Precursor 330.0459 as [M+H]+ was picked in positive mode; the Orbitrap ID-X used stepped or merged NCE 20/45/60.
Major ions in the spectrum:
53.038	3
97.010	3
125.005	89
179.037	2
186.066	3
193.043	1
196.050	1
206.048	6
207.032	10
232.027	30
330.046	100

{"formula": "C16H12ClN3OS", "fragments": "232.027 C11H7ClN3O+, 206.048 C10H9ClN3+, 125.005 C6H5OS+, 97.010 C5H5S+", "smiles": "Cc1ccc(C(=O)Nc2cnc(-c3cccc(Cl)c3)nc2)s1", "name": "N-[2-(3-chlorophenyl)pyrimidin-5-yl]-5-methylthiophene-2-carboxamide"}
